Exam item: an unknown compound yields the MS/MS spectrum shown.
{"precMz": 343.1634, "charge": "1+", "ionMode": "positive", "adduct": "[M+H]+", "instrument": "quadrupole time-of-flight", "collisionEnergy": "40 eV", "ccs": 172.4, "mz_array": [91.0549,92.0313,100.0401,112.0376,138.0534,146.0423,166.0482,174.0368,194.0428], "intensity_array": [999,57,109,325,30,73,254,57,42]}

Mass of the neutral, [M+H]+ basis: 343.1634 - 1.0073 = 342.1561 Da
55 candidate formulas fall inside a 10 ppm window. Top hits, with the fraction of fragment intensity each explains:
C12H19FN8O3 -0.9 ppm, 100%
C14H22F4N2O3 -1.6 ppm, 100%
C17H21F3N2O2 +1.8 ppm, 100%
C14H22N4O6 +6.4 ppm, 100%
C12H22N8O2S -7.4 ppm, 100%
Fragment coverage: C17H21F3N2O2 equals C14H22N4O6. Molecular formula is C17H21F3N2O2 (+1.8 ppm, RDBE 7).
Here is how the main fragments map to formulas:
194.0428 C7H7F3NO2+, loss of C10H15N
174.0368 C7H6F2NO2+, loss of C10H16FN
166.0482 C6H7F3NO+, loss of C11H15NO
138.0534 C5H7F3N+, loss of C12H15NO2
112.0376 C3H5F3N+, loss of C14H17NO2
100.0401 C4H6NO2+, loss of C13H16F3N
92.0313 C3H4F2N+, loss of C14H18FNO2
Explained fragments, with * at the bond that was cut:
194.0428 *C(=O)C1CC(=O)N(CC(F)(F)F)C1
166.0482 *C1CC(=O)N(CC(F)(F)F)C1
112.0376 *CN(*)CC(F)(F)F
It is 5-oxo-N-(4-phenylbutan-2-yl)-1-(2,2,2-trifluoroethyl)pyrrolidine-3-carboxamide, C17H21F3N2O2; SMILES string CC(CCc1ccccc1)NC(=O)C1CC(=O)N(CC(F)(F)F)C1.
